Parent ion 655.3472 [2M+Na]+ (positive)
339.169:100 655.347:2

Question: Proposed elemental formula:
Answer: C18H24N2O3
Question: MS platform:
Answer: Bruker timsTOF Pro 2
Question: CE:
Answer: 20 eV
Question: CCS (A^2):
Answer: 254.4
